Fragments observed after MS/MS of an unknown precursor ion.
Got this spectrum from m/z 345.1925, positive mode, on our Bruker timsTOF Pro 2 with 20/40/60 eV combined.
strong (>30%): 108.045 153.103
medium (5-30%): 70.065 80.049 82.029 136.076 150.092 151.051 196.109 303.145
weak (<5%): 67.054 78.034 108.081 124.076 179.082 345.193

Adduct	[M+H]+
Formula	C18H24N4O3
Groups	urea, pyridine, pyrrolidine
Smiles	Cc1cc(C2CCCN2C(=O)NCc2cccnc2OC(C)C)on1
